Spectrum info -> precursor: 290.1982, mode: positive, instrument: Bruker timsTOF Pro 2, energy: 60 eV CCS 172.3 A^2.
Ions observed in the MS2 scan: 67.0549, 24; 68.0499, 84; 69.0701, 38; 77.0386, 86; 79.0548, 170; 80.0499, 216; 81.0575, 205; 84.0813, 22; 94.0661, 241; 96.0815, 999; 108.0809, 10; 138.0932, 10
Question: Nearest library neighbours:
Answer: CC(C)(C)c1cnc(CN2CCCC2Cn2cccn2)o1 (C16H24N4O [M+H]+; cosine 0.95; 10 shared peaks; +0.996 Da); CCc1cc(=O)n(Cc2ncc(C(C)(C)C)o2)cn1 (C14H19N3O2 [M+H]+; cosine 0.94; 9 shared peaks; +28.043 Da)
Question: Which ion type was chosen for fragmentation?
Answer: [M+H]+
Question: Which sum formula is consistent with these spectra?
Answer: C15H23N5O
Question: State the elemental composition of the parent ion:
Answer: C15H24N5O+
Question: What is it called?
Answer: 1-({1-[(5-tert-butyl-1,3-oxazol-2-yl)methyl]pyrrolidin-2-yl}methyl)-1H-1,2,4-triazole
Question: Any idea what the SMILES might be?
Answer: CC(C)(C)c1cnc(CN2CCCC2Cn2cncn2)o1
